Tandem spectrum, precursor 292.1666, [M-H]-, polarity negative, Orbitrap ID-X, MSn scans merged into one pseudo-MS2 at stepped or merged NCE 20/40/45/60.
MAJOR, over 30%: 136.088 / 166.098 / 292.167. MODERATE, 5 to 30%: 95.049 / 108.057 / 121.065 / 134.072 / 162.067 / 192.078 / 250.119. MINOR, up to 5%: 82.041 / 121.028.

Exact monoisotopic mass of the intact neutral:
293.1739
Neutral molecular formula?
C15H23N3O3
Q: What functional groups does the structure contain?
amide; pyrazole
Which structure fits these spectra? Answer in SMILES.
CC1CC(C)C(C(=O)Nc2cc(C3CCCOC3)[nH]n2)O1
